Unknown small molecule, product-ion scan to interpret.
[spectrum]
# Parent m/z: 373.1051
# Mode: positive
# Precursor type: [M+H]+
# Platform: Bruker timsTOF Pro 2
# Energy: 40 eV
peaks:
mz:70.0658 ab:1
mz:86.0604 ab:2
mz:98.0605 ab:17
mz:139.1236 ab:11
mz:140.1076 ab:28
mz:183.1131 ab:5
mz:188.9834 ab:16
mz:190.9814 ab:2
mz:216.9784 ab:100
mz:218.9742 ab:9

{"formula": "C19H20N2O2S2", "smiles": "CC(CNC(=O)c1cc2sc3ccccc3c2s1)CN1CCCC1=O"}
